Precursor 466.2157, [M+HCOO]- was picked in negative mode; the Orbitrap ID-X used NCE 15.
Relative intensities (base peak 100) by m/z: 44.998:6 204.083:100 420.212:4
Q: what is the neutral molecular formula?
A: C22H29F2N3O3
Q: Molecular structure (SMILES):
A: O=C1CC(NC(=O)C2(c3ccc(F)cc3F)CCCC2)CN1CCN1CCOCC1
